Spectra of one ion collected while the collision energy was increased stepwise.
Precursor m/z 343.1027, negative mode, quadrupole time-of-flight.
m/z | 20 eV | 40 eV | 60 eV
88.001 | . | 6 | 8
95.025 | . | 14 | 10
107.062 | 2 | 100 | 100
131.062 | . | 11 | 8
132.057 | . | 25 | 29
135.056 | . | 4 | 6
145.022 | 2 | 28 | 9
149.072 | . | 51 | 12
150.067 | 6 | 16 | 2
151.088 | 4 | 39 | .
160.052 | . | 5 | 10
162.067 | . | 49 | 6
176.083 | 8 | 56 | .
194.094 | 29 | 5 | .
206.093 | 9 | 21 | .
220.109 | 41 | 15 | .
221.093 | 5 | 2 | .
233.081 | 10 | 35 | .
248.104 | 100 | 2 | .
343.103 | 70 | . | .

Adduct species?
[M-H]-
Which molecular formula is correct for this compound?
C14H15F3N4O3
Q: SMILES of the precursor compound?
CC1Cc2c(C(=O)NCc3cc(C(F)(F)F)no3)n[nH]c2C(C)O1
